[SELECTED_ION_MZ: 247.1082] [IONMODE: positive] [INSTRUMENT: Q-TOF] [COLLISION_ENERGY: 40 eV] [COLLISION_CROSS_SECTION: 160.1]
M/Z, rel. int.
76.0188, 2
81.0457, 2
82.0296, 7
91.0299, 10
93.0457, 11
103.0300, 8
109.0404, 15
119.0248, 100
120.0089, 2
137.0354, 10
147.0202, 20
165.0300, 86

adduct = [M+H]+
precursor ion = C13H15N2O3+
formula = C13H14N2O3
smiles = C=CC(C)OC(=O)c1cnc2onc(CC)c2c1
name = but-3-en-2-yl 3-ethyl-[1,2]oxazolo[5,4-b]pyridine-5-carboxylate
